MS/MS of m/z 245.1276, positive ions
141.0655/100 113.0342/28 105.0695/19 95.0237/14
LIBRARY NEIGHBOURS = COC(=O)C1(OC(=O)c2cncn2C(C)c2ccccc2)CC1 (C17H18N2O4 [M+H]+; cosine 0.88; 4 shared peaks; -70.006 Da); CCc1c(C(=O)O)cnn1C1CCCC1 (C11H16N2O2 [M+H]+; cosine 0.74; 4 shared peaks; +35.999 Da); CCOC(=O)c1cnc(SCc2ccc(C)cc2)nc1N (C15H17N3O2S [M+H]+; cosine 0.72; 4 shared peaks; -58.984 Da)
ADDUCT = [M+H]+
CANDIDATE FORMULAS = C9H17ClN6 (0.0 ppm), C11H20ClF3 (-1.0 ppm), C7H13FN8O (+2.8 ppm), C14H16N2O2 (-3.5 ppm), C6H18ClFN6O (-4.7 ppm); 6 CHNOPSFCl formulas within 5 ppm
FORMULA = C14H16N2O2
FRAGMENTS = 141.0655 C6H9N2O2+; 113.0342 C4H5N2O2+; 105.0695 C8H9+; 95.0237 C4H3N2O+
SMILES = CCOC(=O)c1cncn1C(C)c1ccccc1
NAME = Etomidate
INSTRUMENT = Orbitrap ID-X
COLLISION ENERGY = NCE 20
